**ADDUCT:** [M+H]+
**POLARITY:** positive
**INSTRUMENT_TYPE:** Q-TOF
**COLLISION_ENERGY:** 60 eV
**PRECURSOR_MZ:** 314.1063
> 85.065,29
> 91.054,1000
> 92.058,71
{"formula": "C14H19NO5S", "fragments": "91.054 C7H7+", "groups": "ester; sulfonamide; benzene ring", "smiles": "Cc1ccc(S(=O)(=O)NCC(=O)OCC2CCOC2)cc1", "name": "(oxolan-3-yl)methyl 2-(4-methylbenzenesulfonamido)acetate"}
